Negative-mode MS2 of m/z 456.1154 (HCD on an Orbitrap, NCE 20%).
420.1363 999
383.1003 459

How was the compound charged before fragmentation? [M+Cl]-
Proposed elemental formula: C23H23N3O3S
Present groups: amide, aniline nitrogen, sulfonamide, benzene ring, pyridine
Structure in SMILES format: CS(=O)(=O)N1CCCc2cc(C(=O)Nc3ccc(Cc4ccncc4)cc3)ccc21
